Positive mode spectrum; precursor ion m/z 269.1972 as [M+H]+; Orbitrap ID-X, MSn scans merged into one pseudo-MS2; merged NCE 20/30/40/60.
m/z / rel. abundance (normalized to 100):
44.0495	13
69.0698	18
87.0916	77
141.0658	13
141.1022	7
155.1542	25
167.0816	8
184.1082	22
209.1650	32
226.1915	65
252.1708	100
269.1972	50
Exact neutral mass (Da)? 268.1899. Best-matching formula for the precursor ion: C13H25N4O2+. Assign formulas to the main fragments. 252.1708 C13H22N3O2+, 226.1915 C12H24N3O+, 209.1650 C12H21N2O+, 184.1082 C8H14N3O2+, 155.1542 C9H19N2+, 87.0916 C4H11N2+, 69.0698 C5H9+, 44.0495 C2H6N+. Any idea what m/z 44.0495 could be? C2H6N+. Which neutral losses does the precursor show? H3N (ammonia) to 252.1708, CHNO (isocyanic acid) to 226.1915. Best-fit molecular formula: C13H24N4O2. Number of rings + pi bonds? 4. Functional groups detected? amide; tertiary amine; urea; piperazine. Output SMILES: NC(=O)NCCC(=O)N1CCN(C2CCCC2)CC1.
